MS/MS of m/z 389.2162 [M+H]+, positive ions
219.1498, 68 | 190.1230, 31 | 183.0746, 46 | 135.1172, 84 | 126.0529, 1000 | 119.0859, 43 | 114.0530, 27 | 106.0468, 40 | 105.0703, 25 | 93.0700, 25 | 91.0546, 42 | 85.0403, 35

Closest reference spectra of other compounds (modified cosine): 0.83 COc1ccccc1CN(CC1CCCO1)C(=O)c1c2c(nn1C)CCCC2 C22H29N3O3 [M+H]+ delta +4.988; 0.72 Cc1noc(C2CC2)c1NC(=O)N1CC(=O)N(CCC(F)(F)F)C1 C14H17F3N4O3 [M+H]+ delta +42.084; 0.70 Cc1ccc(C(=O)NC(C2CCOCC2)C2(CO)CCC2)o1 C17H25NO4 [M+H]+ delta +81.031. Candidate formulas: C18H27F3N4O2 (+0.8 ppm), C20H36O3S2 (-4.3 ppm), C24H25FN4 (+6.7 ppm); 69 CHNOPSFCl formulas within 10 ppm. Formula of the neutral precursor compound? C18H27F3N4O2. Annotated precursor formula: C18H28F3N4O2+. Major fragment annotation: 190.1230 C12H16NO+; 183.0746 C6H10F3N2O+; 135.1172 C10H15+; 126.0529 C4H7F3N+; 119.0859 C9H11+; 106.0468 C4H6F2N+; 85.0403 C3H5N2O+. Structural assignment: NC1(CNC(=O)N2CC(=O)N(CCC(F)(F)F)C2)C2CC3CC(C2)CC1C3. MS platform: Bruker timsTOF Pro 2. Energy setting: 60 eV. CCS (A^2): 194.1.
